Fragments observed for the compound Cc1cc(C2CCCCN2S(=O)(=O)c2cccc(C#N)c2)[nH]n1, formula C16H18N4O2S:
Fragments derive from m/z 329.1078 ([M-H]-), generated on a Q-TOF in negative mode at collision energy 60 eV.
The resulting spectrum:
77.965 6 NO2S-
90.035 6 C6H4N-
94.054 3 C5H6N2-
102.035 39 C7H4N-
117.046 100 C7H5N2-
118.029 11
141.044 5
181.007 7 C7H5N2O2S-
Collision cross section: 180.6
